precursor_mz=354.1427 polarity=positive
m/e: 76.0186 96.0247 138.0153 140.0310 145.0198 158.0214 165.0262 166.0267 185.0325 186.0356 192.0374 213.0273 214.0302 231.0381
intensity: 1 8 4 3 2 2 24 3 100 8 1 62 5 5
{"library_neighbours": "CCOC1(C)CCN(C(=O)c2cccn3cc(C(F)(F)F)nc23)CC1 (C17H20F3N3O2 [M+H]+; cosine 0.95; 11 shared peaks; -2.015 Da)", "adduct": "[M+H]+", "formula": "C17H18F3N3O2", "groups": "amide; pyridine; pyrrolidine; imidazole; trifluoromethyl", "smiles": "CC1(C)CN(C(=O)c2cccn3cc(C(F)(F)F)nc23)C2COCC21", "instrument": "Bruker timsTOF Pro 2", "collision_energy": "60 eV", "ccs": "178.1"}
